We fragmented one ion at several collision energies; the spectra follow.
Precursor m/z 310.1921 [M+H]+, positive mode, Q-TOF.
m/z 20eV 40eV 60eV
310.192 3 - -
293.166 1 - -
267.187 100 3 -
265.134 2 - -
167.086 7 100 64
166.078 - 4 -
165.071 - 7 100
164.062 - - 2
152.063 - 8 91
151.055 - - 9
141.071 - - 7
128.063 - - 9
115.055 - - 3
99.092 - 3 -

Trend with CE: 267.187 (C18H23N2+) dominant early, 165.071 (C13H9+) dominant late.
Question: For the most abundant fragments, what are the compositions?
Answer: 267.187 C18H23N2+, 167.086 C13H11+, 165.071 C13H9+, 152.063 C12H8+
Question: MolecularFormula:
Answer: C19H23N3O
Question: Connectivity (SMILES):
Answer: NC(=O)N1CCCN(Cc2cccc(-c3ccccc3)c2)CC1
